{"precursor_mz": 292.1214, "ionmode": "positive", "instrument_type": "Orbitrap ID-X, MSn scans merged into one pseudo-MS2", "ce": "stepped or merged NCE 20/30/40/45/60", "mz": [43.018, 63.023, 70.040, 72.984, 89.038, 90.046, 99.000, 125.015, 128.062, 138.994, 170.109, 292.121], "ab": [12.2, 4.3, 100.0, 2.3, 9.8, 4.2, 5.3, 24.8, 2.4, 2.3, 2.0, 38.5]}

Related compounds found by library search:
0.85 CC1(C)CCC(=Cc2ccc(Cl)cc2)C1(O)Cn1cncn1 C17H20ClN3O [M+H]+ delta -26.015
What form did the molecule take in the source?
[M+H]+
Exact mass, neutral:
291.1138
Q: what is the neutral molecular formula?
C15H18ClN3O
What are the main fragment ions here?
125.015 C7H6Cl+; 70.040 C2H4N3+
SMILES:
CC(C)(C)C(O)C(=Cc1ccc(Cl)cc1)n1cncn1
Any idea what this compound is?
Uniconazole
